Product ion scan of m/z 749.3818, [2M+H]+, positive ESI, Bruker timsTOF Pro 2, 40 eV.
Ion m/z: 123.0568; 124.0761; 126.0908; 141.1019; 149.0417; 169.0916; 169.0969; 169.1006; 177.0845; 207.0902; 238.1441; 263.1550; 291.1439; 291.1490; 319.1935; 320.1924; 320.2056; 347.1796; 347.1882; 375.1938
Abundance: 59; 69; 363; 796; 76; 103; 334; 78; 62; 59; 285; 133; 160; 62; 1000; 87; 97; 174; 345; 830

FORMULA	C18H23FN6O2
GROUPS	amide, benzene ring, piperidine, aryl fluoride
SMILES	c1cc(CC(C(=O)N2CCC(CC(N)=O)CC2)n2nnnc2C)ccc1F
